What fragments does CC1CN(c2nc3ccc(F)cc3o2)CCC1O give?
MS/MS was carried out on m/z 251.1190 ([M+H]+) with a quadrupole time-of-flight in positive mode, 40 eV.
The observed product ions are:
# Product m/z	Int.	label
79.0543	52	C6H7+
137.0276	88	C7H4FNO+
138.0353	77	C7H5FNO+
151.0410	136
153.0468	163	C7H6FN2O+
163.0310	65	C8H4FN2O+
165.0466	1000	C8H6FN2O+
178.0672	55	C10H9FNO+
188.0512	54	C11H7FNO+
191.0619	108	C10H8FN2O+
205.0780	672	C11H10FN2O+
233.1094	143	C13H14FN2O+
CCS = 154.8
